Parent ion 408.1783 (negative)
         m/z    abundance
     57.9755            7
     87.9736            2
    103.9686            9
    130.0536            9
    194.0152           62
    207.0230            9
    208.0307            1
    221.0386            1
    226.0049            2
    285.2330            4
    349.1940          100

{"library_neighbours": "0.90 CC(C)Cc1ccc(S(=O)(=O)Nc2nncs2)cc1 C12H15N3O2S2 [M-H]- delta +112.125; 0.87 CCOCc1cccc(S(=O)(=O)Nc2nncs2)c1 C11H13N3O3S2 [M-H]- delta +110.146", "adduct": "[M-H]-", "formula": "C20H31N3O2S2", "smiles": "CCCCCCCCCCCCc1ccc(S(=O)(=O)Nc2nncs2)cc1", "instrument": "Orbitrap ID-X", "collision_energy": "60% (normalized)"}
